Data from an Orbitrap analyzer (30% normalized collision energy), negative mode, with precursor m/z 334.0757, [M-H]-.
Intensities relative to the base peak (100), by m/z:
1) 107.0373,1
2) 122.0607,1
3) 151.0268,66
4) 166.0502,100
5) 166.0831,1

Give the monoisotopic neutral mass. 335.0827. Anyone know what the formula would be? C16H17NO5S. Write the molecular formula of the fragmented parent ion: C16H16NO5S-. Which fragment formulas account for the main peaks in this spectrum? 166.0502 C8H8NO3-; 151.0268 C7H5NO3-. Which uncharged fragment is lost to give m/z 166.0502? C8H8O2S. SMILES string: COc1ccc(C(=O)O)cc1NS(=O)(=O)CCc1ccccc1.
